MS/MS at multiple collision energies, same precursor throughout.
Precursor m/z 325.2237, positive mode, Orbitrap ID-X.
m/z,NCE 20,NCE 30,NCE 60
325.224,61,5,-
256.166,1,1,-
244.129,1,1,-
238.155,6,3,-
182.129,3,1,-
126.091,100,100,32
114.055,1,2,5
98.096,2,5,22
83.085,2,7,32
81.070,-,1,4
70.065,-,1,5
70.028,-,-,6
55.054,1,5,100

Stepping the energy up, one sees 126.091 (C7H12NO+) lose its lead to 55.054 (C4H7+).
{"adduct": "[M+H]+", "fragments": "126.091 C7H12NO+, 98.096 C6H12N+, 83.085 C6H11+, 55.054 C4H7+", "formula": "C16H28N4O3", "smiles": "O=C(N1CCCCCC1)N1CCN(C(=O)N2CCOCC2)CC1"}
